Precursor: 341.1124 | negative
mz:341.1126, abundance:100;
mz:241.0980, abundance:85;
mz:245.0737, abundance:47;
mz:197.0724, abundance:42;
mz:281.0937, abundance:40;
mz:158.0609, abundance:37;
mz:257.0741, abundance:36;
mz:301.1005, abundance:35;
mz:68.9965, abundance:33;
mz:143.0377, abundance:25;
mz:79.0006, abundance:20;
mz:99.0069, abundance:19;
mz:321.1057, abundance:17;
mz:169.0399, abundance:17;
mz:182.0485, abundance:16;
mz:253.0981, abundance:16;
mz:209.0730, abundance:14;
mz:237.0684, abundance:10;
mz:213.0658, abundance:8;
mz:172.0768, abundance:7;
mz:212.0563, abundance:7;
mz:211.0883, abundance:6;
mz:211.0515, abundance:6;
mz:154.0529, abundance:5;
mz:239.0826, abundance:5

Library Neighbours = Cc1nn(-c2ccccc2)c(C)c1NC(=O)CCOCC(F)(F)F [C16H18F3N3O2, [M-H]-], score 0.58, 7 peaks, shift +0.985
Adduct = [M-H]-
Formula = C16H17F3N2O3
Smiles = N(Cc1cc(OC)nc2ccccc12)C(=O)C(C)OCC(F)(F)F
Name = N-[(2-methoxyquinolin-4-yl)methyl]-2-(2,2,2-trifluoroethoxy)propanamide
Instrument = Bruker timsTOF Pro 2
Collision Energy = stepped 20/40/60 eV
Ccs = 179.4
